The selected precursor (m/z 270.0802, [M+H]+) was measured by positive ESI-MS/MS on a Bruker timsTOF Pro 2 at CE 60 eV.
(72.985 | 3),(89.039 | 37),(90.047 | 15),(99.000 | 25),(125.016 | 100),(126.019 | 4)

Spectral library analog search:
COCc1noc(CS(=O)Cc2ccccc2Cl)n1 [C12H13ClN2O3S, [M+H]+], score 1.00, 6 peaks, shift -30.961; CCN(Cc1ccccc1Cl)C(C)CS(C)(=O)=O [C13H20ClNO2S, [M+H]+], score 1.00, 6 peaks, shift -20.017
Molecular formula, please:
C15H12ClN3
Annotate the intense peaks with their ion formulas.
125.016 C7H6Cl+; 89.039 C7H5+
Key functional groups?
benzene ring; pyrimidine; aryl chloride
Can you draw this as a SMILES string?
Clc1ccccc1CNc1ncnc2ccccc12
